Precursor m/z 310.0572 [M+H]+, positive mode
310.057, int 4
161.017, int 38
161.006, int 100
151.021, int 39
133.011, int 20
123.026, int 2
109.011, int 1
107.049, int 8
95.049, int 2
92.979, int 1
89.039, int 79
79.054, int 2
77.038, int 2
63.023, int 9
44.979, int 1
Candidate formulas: C8H12ClF4N3O3 (-1.3 ppm), C14H15NO3S2 (+1.9 ppm), C12H12N3O5P (-5.0 ppm); 31 CHNOPSFCl formulas within 5 ppm. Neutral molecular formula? C14H15NO3S2. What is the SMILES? CS(=O)(=O)C1CCN(C(=O)c2ccc3sccc3c2)C1. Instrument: Orbitrap ID-X, MSn scans merged into one pseudo-MS2. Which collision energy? merged NCE 20/30/40/60.
